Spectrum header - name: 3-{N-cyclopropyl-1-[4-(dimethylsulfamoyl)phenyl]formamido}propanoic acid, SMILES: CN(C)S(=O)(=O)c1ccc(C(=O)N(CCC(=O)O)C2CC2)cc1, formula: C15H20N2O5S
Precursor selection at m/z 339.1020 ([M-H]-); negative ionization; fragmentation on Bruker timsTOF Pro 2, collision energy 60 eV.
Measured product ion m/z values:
63.9628 13 O2S-
64.9708 22 HO2S-
76.0326 48 C6H4-
108.0129 77 C2H6NO2S-
110.0084 4
121.0295 8 C7H5O2-
130.0289 2
139.9940 100 C6H4O2S-
168.9960 4 C7H5O3S-
184.0432 19 C8H10NO2S-
Collision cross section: 175.3
